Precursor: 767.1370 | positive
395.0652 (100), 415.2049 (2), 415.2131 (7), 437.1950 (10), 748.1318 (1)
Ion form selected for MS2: [2M+Na]+
Which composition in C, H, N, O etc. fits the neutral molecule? C16H15F3N2O3S
Instrument: Bruker timsTOF Pro 2
Energy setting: 20 eV
Collision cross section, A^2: 249.2
